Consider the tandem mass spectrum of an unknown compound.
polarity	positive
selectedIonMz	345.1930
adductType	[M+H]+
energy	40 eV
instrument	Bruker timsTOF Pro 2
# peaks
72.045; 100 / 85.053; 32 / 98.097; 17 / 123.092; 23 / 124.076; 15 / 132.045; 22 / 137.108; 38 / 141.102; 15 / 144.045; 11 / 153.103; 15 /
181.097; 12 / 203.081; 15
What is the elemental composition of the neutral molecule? C18H24N4O3. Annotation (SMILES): CN(C)C(=O)N1CCN(C(=O)COc2ccc(C#N)cc2)C(C)(C)C1.
